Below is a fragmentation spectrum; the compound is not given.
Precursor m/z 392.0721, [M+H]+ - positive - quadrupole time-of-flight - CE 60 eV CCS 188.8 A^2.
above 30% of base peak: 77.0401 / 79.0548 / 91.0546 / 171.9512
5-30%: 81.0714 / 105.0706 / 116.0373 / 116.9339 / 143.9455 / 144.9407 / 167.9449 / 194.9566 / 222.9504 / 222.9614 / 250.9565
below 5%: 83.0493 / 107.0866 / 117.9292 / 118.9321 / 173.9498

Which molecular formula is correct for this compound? C16H18BrN5O2
Groups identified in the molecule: amide; pyrazole; aryl bromide
Suggested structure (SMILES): O=C(NC1CCOC(C2CC2)C1)c1ccc(-n2cc(Br)cn2)nn1
